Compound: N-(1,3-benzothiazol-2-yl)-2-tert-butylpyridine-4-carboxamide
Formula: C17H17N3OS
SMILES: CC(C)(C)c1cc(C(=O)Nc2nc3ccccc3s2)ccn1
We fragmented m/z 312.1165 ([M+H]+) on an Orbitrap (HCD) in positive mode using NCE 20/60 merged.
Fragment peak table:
S (above 30% of base peak) at m/z 312.1165.
M (5-30%) at m/z 121.0881 133.0101 136.1117 202.0318 282.0697 284.1218 296.0853 297.0932.
W (below 5%) at m/z 135.1038 268.0904 269.0983.
